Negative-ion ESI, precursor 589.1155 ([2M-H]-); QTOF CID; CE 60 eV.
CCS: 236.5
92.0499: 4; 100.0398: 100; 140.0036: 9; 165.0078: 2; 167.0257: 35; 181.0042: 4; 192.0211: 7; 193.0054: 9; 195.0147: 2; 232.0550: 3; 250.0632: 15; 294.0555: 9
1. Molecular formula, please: C14H14ClNO4
2. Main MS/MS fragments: 250.0632 C13H13ClNO2-, 193.0054 C10H6ClO2-, 100.0398 C4H6NO2-
3. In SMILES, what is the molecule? O=C(NC1(C(=O)O)CC1)C1COc2ccc(Cl)cc2C1
